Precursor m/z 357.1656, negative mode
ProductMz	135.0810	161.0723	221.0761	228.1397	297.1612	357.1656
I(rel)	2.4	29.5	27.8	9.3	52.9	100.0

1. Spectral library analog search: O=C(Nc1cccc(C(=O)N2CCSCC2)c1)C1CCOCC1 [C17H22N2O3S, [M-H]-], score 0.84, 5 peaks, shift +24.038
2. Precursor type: [M-H]-
3. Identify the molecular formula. C20H26N2O2S
4. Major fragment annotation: 297.1612 C18H21N2O2-; 228.1397 C15H18NO-; 221.0761 C11H13N2OS-; 161.0723 C9H9N2O-
5. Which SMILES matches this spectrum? O=C(CC1CC2CCC1C2)Nc1cccc(C(=O)N2CCSCC2)c1
6. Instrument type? Bruker timsTOF Pro 2
7. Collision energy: 40 eV
8. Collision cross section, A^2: 194.7
